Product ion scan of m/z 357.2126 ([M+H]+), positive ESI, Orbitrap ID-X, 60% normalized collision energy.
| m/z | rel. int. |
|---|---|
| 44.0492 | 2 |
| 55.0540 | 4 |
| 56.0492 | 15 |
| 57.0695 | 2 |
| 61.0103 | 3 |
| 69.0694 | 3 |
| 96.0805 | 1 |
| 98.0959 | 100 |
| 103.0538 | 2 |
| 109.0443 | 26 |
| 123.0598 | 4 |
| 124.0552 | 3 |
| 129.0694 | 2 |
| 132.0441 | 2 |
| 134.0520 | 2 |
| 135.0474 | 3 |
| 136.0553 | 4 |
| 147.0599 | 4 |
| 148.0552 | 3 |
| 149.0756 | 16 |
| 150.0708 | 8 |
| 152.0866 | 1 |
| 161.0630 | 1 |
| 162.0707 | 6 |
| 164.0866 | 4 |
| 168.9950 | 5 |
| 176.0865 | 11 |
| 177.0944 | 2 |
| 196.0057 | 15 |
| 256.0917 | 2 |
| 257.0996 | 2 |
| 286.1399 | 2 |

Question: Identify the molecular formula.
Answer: C22H26F2N2
Question: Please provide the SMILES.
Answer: Fc1ccc(C2CCCN(CCN3CCCC3)c3cc(F)ccc32)cc1
